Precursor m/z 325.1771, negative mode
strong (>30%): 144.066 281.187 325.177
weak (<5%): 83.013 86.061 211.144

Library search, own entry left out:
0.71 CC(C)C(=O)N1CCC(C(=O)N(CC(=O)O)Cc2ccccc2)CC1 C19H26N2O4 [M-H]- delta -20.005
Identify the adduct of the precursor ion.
[M-H]-
Molecular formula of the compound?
C16H26N2O5
What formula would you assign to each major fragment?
281.187 C15H25N2O3-; 144.066 C6H10NO3-
What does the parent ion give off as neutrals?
CO2 (carbon dioxide) to 281.187
What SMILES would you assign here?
O=C(C1CCCN(C(=O)CCC)C1)N1CCOCC1CC(=O)O
Instrument:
Bruker timsTOF Pro 2
Collision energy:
stepped 20/40/60 eV
Collision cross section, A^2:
178.6
